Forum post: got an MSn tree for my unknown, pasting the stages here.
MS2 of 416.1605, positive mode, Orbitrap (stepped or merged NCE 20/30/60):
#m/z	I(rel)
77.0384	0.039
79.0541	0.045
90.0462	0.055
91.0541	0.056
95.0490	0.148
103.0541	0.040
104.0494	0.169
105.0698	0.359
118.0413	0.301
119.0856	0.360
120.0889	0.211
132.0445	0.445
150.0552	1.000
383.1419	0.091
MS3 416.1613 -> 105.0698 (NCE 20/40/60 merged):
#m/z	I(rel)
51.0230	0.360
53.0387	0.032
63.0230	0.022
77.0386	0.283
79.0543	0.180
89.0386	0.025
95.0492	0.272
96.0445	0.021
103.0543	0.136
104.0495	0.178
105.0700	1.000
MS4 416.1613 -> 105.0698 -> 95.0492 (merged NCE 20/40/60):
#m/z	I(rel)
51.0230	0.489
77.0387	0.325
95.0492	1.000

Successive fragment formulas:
C24H22N3O4+ -(C16H13N3O4)-> C8H9+
adduct	[M+H]+
formula	C24H21N3O4
smiles	O=C(NO)c1ccc(Cn2c(=O)n(CCc3ccccc3)c(=O)c3ccccc32)cc1
